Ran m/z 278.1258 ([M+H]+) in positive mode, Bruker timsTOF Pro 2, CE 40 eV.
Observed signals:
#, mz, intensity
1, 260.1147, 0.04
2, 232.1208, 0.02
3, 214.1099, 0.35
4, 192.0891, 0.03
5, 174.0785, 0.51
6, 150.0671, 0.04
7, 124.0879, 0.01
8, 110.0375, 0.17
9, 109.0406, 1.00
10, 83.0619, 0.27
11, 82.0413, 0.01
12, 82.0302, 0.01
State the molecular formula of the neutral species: C12H15N5O3. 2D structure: Cn1cc(C(=O)Nc2ccn(C(C)(C)C(=O)O)n2)cn1.
